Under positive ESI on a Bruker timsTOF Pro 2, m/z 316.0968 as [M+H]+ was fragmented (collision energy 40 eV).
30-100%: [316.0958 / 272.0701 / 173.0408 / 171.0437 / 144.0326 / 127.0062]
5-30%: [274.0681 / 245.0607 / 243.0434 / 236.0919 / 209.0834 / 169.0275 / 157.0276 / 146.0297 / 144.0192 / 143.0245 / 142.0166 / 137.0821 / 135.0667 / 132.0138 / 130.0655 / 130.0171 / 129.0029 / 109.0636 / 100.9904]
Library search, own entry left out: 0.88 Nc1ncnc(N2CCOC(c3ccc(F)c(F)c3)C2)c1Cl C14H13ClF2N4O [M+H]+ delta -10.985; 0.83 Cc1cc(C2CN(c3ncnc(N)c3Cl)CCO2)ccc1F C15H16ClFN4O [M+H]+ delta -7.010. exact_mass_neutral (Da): 315.0887. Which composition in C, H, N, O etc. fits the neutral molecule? C15H14ClN5O. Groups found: nitrile, benzene ring, morpholine, pyrimidine, aryl chloride. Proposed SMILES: Nc1ncnc(N2CCOC(c3cccc(C#N)c3)C2)c1Cl. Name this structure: 3-[4-(6-amino-5-chloropyrimidin-4-yl)morpholin-2-yl]benzonitrile.
